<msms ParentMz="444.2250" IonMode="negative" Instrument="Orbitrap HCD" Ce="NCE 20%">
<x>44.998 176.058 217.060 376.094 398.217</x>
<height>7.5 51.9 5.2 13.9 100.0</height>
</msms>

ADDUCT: [M+HCOO]-
NEUTRAL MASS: 399.2270
FORMULA: C21H29N5O3
PRECURSOR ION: C22H30N5O5-
RDBE: 10
